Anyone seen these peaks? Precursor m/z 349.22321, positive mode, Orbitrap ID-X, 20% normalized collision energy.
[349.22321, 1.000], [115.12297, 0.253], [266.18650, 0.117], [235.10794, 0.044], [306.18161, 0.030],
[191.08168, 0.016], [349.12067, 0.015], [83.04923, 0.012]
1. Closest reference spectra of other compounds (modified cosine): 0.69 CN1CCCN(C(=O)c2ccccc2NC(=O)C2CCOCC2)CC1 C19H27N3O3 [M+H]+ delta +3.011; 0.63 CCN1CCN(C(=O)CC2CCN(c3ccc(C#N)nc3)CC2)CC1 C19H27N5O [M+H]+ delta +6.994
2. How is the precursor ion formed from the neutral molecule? [M+H]+
3. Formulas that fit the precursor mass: C18H28N4O3 (-0.6 ppm), C13H29ClN8O (+1.9 ppm), C17H32O7 (+3.2 ppm); 11 CHNOPSFCl formulas within 5 ppm
4. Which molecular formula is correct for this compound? C18H28N4O3
5. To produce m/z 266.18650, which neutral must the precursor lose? C4H5NO
6. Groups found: amide, tertiary amine, piperidine, piperazine
7. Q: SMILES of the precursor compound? CCN1CCN(C(=O)CC2CCN(C(=O)c3ocnc3C)CC2)CC1
